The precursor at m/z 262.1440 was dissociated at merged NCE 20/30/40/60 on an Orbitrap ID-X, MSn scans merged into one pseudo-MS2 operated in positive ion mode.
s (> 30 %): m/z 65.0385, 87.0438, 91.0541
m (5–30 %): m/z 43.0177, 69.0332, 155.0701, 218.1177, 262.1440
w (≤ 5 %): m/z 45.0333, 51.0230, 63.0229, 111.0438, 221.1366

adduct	[M+H]+
formula	C15H19NO3
smiles	CC1(C2(C(=O)NCc3ccccc3)CC2)OCCO1
